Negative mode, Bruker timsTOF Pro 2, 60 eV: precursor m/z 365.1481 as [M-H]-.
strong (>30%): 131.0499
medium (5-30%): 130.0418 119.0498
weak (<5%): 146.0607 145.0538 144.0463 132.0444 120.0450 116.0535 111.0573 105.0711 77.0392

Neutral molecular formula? C21H22N2O4
Predicted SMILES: Cc1ccccc1CC(=O)N1CCN(C(=O)c2ccc(C(=O)O)cc2)CC1
Which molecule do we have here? 4-{4-[2-(2-methylphenyl)acetyl]piperazine-1-carbonyl}benzoic acid
